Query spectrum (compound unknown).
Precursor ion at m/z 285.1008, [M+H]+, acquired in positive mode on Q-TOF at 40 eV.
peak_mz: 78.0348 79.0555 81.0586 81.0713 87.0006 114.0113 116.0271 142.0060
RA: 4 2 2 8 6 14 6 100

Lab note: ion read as [M+H]+, so M = 285.1008 - 1.0073 = 284.0935 Da.
Mass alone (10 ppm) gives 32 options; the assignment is C13H17ClN2O3, error +2.7 ppm, RDBE 6.
Fragment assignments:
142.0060 C6H5ClNO+, loss of C7H13NO2
116.0271 C5H7ClN+, loss of C8H11NO3
114.0113 C5H5ClN+, loss of C8H13NO3
81.0713 C6H9+, loss of C7H9ClN2O3
78.0348 C5H4N+, loss of C8H14ClNO3
Spectrum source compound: Cn1cc(Cl)cc1C(=O)NC1CCC(C(=O)O)CC1, C13H17ClN2O3.
Stereo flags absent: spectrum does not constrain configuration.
